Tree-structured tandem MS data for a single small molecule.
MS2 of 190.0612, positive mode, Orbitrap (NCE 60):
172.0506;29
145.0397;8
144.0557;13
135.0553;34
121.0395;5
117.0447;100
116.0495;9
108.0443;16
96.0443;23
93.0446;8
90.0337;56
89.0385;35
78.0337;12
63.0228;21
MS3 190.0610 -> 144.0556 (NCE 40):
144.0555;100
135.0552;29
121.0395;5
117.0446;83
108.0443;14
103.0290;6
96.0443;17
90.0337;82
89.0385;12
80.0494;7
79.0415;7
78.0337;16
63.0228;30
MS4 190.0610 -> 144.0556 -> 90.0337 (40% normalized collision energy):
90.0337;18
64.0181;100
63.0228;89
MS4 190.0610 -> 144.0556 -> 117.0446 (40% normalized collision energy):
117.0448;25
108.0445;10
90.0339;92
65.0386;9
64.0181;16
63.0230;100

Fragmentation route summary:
C9H8N3O2+ -(CH2O2)-> C8H6N3+ -(C2H2N2)-> C6H4N+
C9H8N3O2+ -(CH2O2)-> C8H6N3+ -(CHN)-> C7H5N2+
ADDUCT: [M+H]+
FORMULA: C9H7N3O2
SMILES: O=C(O)c1cccnc1-n1cccn1
